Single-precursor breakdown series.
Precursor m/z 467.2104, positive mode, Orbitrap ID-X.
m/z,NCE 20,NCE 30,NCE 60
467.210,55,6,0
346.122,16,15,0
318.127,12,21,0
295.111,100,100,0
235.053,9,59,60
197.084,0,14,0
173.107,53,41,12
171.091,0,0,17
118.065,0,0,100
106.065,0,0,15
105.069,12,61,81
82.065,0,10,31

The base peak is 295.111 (C14H19N2O3S+) when the collision energy is low and 118.065 (C8H8N+) when it is high.
- Which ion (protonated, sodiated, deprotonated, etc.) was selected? [M+H]+
- What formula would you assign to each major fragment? 346.122 C17H20N3O3S+; 318.127 C16H20N3O2S+; 295.111 C14H19N2O3S+; 235.053 C11H11N2O2S+; 173.107 C11H13N2+; 171.091 C11H11N2+; 118.065 C8H8N+; 106.065 C7H8N+
- Molecular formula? C25H30N4O3S
- Tentative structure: Cc1nn(-c2ccccc2)c(C)c1S(=O)(=O)N1CCC(C(=O)NCCc2ccccc2)CC1
